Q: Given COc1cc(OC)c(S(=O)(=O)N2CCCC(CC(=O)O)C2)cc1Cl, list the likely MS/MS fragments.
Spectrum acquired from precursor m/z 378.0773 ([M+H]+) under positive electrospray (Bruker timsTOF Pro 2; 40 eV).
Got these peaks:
|m/z|abundance [%]|
|:---|:---|
|77.040|5|
|108.058|9|
|111.001|8|
|113.016|4|
|123.044|3|
|124.052|22|
|125.988|7|
|126.092|7|
|128.004|3|
|138.996|4|
|140.974|3|
|141.011|33|
|143.026|25|
|143.997|4|
|155.998|28|
|159.021|26|
|169.017|4|
|171.021|11|
|187.016|100|
|234.983|15|
CCS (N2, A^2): 180.9
